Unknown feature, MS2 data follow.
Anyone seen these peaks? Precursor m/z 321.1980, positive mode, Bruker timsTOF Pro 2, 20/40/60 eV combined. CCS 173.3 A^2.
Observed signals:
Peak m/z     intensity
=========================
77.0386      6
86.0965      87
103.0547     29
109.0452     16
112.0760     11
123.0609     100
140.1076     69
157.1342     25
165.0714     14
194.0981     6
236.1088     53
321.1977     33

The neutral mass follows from [M+H]+ as 321.1980 - 1.0073 = 320.1907 Da.
Mass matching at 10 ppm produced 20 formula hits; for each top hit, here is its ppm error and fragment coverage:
C11H25FN8S +0.1 ppm, 63%
C18H25FN2O2 +2.2 ppm, 100%
C18H28N2OS -4.7 ppm, 55%
C21H24N2O +5.8 ppm, 67%
C11H22F2N8O +7.1 ppm, 76%
Going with C18H25FN2O2 here - most fragments fit it, +2.2 ppm off, RDBE 7.
Interpreting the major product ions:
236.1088 C13H15FNO2+, loss of piperidine (C5H11N)
165.0714 C10H10FO+, loss of C8H16N2O
157.1342 C8H17N2O+, loss of C10H9FO
140.1076 C8H14NO+, loss of C10H12FNO
123.0609 C8H8F+, loss of C10H18N2O2
112.0760 C6H10NO+, loss of C12H16FNO
109.0452 C7H6F+, loss of C11H20N2O2; fluorobenzyl
103.0547 C8H7+, loss of C10H19FN2O2
86.0965 C5H12N+, loss of C13H14FNO2
For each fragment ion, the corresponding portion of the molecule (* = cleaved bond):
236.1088 *C(=O)CCNC(=O)CC(C)c1ccccc1F
165.0714 *C(=O)CC(C)c1ccccc1F
157.1342 *NCCC(=O)N1CCCCC1
140.1076 *CCC(=O)N1CCCCC1
Assigned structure CC(CC(=O)NCCC(=O)N1CCCCC1)c1ccccc1F; molecular formula C18H25FN2O2.
